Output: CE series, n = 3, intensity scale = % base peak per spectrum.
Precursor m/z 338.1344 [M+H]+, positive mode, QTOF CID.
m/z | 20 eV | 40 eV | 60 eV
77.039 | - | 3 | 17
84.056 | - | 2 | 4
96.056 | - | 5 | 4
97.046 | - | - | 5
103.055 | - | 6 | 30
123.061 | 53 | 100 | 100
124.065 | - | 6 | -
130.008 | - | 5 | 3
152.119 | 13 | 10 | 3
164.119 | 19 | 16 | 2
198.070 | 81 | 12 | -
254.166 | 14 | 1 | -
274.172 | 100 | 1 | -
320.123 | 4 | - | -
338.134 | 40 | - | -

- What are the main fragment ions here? 198.070 C8H12N3OS+, 123.061 C8H8F+
- What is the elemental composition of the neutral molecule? C16H20FN3O2S
- Output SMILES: Cc1ccc(CS(=O)(=O)Nc2cc(C3CCCC3)[nH]n2)c(F)c1
- Can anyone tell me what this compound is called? N-(5-cyclopentyl-1H-pyrazol-3-yl)-1-(2-fluoro-4-methylphenyl)methanesulfonamide
